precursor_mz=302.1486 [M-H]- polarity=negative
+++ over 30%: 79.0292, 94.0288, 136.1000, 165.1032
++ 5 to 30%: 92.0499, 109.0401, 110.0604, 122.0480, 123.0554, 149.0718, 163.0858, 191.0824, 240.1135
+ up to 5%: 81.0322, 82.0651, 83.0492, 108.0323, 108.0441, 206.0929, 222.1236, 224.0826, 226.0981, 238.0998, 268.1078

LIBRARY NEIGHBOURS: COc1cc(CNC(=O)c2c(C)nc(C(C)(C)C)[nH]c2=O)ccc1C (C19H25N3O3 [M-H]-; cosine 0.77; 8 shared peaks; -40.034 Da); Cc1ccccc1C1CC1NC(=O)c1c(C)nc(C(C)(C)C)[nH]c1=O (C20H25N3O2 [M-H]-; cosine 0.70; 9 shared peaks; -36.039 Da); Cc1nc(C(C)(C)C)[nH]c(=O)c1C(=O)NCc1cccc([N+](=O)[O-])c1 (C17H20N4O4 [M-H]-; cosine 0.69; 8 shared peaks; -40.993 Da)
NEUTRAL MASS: 303.1583
FORMULA: C16H21N3O3
FRAGMENTS: 165.1032 C9H13N2O-; 163.0858 C9H11N2O-; 110.0604 C6H8NO-; 94.0288 C5H4NO-; 79.0292 C4H3N2-
NAME: 2-tert-butyl-N-[(furan-2-yl)methyl]-N,4-dimethyl-6-oxo-1,6-dihydropyrimidine-5-carboxamide
SMILES: N(C)(Cc1ccco1)C(=O)c1c(C)nc(C(C)(C)C)[nH]c1=O
INSTRUMENT: Bruker timsTOF Pro 2
COLLISION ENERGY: 60 eV
CCS: 189.7
